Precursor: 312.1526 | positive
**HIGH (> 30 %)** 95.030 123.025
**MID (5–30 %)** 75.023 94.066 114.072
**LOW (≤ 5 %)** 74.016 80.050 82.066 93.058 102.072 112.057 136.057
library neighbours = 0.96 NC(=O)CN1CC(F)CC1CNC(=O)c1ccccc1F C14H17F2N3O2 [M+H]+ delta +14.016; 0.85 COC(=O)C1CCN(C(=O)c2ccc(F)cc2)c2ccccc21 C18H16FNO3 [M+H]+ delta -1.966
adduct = [M+H]+
formula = C15H19F2N3O2
fragments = 114.072 C6H9FN+, 82.066 C5H8N+, 80.050 C5H6N+, 75.023 C6H3+
groups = amide; tertiary amine; benzene ring; pyrrolidine; aryl fluoride
smiles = CN(CC1CC(F)CN1CC(N)=O)C(=O)c1ccccc1F
instrument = Bruker timsTOF Pro 2
collision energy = 60 eV
ccs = 166.1
